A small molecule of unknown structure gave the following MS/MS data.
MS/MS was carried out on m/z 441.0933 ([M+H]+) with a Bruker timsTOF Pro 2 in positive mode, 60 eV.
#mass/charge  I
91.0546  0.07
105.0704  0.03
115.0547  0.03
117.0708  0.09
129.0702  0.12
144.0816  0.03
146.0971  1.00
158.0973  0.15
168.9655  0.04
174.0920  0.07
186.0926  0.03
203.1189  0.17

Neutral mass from [M+H]+: 441.0933 - 1.0073 = 440.0860 Da.
Allowing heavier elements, C21H21BrN4O2 fits at +2.8 ppm (RDBE 13).
Annotated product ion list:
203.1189 C12H15N2O+, loss of C9H7BrN2O
174.0920 C11H12NO+, loss of C10H10BrN3O
168.9655 C7H6Br+, loss of C14H16N4O2
158.0973 C11H12N+, loss of C10H10BrN3O2
146.0971 C10H12N+, loss of C11H10BrN3O2
129.0702 C10H9+, loss of C11H13BrN4O2
117.0708 C9H9+, loss of C12H13BrN4O2
115.0547 C9H7+, loss of C12H15BrN4O2
91.0546 C7H7+, loss of C14H15BrN4O2; benzyl/tropylium
Fragments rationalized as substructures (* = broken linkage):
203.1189 *CN1CCC(C(N)=O)(c2ccccc2)C1
168.9655 *Cc1cccc(Br)c1
158.0973 *CN1CCC(*)(c2ccccc2)C1
146.0971 *N1CCC(*)(c2ccccc2)C1
The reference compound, NC(=O)C1(c2ccccc2)CCN(Cc2nc(Cc3cccc(Br)c3)no2)C1, has the formula C21H21BrN4O2.
